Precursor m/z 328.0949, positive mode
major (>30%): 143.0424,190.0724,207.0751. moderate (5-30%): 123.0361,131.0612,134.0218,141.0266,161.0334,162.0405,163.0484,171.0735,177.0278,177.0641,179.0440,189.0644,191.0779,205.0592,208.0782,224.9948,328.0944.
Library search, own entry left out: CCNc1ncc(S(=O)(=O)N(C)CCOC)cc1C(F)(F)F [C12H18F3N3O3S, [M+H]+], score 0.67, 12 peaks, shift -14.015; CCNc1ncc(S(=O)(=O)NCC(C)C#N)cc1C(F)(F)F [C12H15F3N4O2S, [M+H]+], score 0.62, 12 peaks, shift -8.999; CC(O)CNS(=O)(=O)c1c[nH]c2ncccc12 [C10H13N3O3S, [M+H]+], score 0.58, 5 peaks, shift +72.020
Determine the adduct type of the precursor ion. [M+H]+
Neutral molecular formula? C11H16F3N3O3S
Title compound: 6-(ethylamino)-N-(2-hydroxyethyl)-N-methyl-5-(trifluoromethyl)pyridine-3-sulfonamide
Enter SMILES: CCNc1ncc(S(=O)(=O)N(C)CCO)cc1C(F)(F)F
Instrument: Bruker timsTOF Pro 2
Which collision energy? 40 eV
Collision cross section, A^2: 168.7
